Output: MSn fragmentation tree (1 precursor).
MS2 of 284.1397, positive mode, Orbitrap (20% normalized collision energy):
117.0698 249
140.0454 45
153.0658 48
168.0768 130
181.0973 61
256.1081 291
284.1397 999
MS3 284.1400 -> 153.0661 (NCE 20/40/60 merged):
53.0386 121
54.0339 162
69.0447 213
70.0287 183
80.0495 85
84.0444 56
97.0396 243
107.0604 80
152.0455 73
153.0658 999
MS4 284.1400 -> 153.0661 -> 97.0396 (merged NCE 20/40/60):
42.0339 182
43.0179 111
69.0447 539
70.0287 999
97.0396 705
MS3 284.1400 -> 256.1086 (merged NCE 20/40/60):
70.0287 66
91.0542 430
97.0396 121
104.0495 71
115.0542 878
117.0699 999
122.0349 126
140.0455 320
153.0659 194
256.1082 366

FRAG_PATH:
C16H18N3O2+ -(C9H9N)-> C7H9N2O2+ -(C3H4O)-> C4H5N2O+
C16H18N3O2+ -(C2H4)-> C14H14N3O2+
Q: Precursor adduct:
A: [M+H]+
Q: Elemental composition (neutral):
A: C16H17N3O2
Q: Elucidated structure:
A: CCOC(=O)c1cnc(NC2(c3ccccc3)CC2)nc1
